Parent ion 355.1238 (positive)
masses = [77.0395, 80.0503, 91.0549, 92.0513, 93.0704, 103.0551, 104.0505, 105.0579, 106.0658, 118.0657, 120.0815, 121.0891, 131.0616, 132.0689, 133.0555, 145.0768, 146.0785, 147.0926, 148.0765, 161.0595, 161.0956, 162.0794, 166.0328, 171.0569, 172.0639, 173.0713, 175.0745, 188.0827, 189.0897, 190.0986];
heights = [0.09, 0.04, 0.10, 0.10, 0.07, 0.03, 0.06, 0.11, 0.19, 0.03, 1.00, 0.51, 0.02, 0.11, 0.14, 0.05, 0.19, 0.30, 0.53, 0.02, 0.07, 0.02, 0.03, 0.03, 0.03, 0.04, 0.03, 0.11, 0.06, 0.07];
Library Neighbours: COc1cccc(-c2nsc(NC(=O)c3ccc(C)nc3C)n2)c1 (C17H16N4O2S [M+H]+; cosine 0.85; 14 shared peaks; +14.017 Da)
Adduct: [M+H]+
Neutral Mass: 354.1150
Candidate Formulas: C18H18N4O2S (+4.2 ppm), C8H22ClF2N6O3P (+5.0 ppm), C17H17F3N2O3 (-7.4 ppm); 93 CHNOPSFCl formulas within 10 ppm
Formula: C18H18N4O2S
Smiles: CCc1ccc(C(=O)Nc2nc(-c3ccc(OC)cc3)ns2)c(C)n1
Instrument: Bruker timsTOF Pro 2
Collision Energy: 60 eV
